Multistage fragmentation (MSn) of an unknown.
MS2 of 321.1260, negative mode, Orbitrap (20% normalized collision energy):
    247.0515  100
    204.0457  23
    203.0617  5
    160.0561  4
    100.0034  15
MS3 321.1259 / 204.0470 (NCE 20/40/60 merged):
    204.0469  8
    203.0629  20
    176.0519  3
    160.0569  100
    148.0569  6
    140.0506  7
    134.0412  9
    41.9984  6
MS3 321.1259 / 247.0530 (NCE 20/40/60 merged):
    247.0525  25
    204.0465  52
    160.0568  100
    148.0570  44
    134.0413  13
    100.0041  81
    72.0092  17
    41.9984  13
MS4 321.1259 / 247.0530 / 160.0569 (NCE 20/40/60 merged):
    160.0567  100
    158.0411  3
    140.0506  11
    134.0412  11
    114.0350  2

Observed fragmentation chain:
C16H18FN2O4-, minus C5H11NO2 gives C11H7FNO2-
C16H18FN2O4-, minus C4H10O gives C12H8FN2O3-, minus C2HNO3 gives C10H7FN-
State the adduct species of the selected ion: [M-H]-
Which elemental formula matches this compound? C16H19FN2O4
Structure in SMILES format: CC(C)(C)OC(=O)NC(Cc1c[nH]c2ccc(F)cc12)C(=O)O
